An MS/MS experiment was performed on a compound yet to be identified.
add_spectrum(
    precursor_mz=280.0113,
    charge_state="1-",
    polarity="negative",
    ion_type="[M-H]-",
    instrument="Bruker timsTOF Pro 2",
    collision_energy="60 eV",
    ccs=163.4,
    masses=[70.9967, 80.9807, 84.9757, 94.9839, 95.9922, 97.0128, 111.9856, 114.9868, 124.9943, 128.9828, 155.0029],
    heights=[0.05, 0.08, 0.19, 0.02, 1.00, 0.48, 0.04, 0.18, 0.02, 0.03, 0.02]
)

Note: [M-H]- assumed; M = 280.0113 + 1.0073 = 281.0186 Da.
Accurate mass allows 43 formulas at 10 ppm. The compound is C12H11NO3S2 (+1.9 ppm, 8 rings plus double bonds).
Product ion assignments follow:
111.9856 C4H2NOS-, loss of C8H8O2S
97.0128 C5H5S-, loss of C7H5NO3S
95.9922 C4H2NS-, loss of C8H8O3S
80.9807 C4HS-, loss of C8H9NO3S
Record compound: methyl 5-(4-methylthiophene-3-amido)thiophene-3-carboxylate [C12H11NO3S2] COC(=O)c1csc(NC(=O)c2cscc2C)c1
